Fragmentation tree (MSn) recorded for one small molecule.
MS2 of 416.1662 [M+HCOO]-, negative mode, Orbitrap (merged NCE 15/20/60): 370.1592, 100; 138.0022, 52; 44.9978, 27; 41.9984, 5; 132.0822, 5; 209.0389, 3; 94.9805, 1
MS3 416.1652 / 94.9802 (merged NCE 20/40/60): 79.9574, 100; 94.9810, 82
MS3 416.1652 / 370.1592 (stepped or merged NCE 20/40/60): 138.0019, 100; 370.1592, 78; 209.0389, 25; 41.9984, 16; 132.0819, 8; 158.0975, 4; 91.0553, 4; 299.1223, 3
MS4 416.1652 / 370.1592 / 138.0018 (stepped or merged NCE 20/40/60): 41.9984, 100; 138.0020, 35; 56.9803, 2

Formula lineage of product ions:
C21H26N3O4S-, minus CH2O2 gives C20H24N3O2S-, minus C14H20N2O gives C6H4NOS-
{"formula": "C20H25N3O2S", "smiles": "CCNC(=O)c1cc(NC(=O)N2CCCC2c2cccc(C)c2)c(C)s1"}
